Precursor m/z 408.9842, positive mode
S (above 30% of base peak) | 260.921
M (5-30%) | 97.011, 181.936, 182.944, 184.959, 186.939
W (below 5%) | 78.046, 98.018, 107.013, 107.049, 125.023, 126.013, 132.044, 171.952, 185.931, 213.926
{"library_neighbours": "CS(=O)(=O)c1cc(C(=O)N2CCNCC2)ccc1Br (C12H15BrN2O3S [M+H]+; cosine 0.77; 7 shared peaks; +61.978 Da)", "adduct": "[M+H]+", "formula": "C16H13BrN2O4S", "smiles": "S(C)(=O)(=O)c1ccc(Br)c(C(=O)Nc2ccc3c(c2)C(=O)NC3)c1", "instrument": "Orbitrap ID-X", "collision_energy": "NCE 60"}
